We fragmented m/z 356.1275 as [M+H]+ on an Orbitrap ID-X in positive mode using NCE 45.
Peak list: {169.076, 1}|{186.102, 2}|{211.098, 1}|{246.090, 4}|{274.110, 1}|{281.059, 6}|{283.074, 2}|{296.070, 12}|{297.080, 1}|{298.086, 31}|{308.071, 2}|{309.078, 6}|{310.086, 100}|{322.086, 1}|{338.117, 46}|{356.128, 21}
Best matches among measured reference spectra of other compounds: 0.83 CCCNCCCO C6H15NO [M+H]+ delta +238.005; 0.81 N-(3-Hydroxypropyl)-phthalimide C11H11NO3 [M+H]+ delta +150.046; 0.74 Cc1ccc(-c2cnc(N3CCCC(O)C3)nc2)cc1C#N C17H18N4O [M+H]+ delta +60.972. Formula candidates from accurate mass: C18H18ClN5O (+0.7 ppm), C15H27ClFNOS2 (-1.2 ppm), C23H17NO3 (-1.7 ppm), C12H22FN3O6S (-3.1 ppm), C10H21F4N3O4S (+3.8 ppm); 41 CHNOPSFCl formulas within 5 ppm. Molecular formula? C18H18ClN5O. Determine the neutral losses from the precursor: H2O (water) to 338.117. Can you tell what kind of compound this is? Benzenoids > Benzene and substituted derivatives > Aniline and substituted anilines. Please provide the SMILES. OCCCNc1cc(-c2ccnc(Nc3cccc(Cl)c3)n2)ccn1.
